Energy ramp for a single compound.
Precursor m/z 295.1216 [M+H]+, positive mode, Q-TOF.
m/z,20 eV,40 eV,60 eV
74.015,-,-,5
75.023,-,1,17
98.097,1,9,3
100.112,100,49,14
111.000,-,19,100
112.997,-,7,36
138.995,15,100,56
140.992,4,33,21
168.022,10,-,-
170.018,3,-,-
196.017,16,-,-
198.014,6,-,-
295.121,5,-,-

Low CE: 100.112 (C6H14N+) most intense. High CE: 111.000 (C6H4Cl+) most intense.
Fragment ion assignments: 196.017 C9H7ClNO2+; 138.995 C7H4ClO+; 111.000 C6H4Cl+; 100.112 C6H14N+; 75.023 C6H3+. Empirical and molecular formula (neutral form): C15H19ClN2O2. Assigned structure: C1CCCCN(C(=O)CNC(=O)c2ccc(Cl)cc2)C1.
